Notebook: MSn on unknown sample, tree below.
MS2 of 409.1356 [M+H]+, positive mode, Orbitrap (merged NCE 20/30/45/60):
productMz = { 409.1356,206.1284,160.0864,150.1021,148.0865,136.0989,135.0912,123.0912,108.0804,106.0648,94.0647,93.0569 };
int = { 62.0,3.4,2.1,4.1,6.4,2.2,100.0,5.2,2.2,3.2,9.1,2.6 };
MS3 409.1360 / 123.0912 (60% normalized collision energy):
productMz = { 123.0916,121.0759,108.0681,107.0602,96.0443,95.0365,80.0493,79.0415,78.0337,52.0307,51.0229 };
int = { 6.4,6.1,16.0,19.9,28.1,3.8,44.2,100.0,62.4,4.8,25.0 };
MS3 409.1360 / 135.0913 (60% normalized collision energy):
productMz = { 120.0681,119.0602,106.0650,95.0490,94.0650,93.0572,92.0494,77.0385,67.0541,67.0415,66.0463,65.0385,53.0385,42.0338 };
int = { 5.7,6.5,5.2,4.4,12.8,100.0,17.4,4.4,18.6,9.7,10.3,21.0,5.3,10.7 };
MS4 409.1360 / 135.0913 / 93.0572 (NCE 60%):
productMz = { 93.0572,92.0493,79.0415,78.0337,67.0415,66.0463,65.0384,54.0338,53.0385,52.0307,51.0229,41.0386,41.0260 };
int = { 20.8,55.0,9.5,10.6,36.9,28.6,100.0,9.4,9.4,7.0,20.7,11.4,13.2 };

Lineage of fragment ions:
C18H25N4O3S2+, minus C11H14N2O3S2 gives C7H11N2+
C18H25N4O3S2+, minus C10H14N2O3S2 gives C8H11N2+, minus C2H4N gives C6H7N+
{"formula": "C18H24N4O3S2", "smiles": "S(=O)(=O)(c1cccs1)N1CCC(C(=O)NCc2ccc(N(C)C)nc2)CC1"}
